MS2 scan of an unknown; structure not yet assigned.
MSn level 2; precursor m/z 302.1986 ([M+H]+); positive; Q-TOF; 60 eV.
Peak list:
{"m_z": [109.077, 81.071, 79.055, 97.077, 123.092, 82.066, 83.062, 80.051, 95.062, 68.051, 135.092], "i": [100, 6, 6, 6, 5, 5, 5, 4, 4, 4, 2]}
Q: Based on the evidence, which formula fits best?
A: C16H23N5O
Q: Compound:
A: N-[(3-cyclohexyl-1-methyl-1H-pyrazol-4-yl)methyl]-6-methoxypyrimidin-4-amine
Q: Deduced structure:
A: COc1cc(NCc2cn(C)nc2C2CCCCC2)ncn1
